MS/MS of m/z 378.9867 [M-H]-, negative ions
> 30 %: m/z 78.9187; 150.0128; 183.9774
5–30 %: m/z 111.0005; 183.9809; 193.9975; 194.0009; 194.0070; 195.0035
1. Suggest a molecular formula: C16H14BrClN2O2
2. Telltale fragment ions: 78.9187 = bromide
3. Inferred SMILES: Cc1cc(Br)ccc1NC(=O)CNC(=O)c1ccc(Cl)cc1
4. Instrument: Bruker timsTOF Pro 2
5. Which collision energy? 40 eV
6. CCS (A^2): 191.8
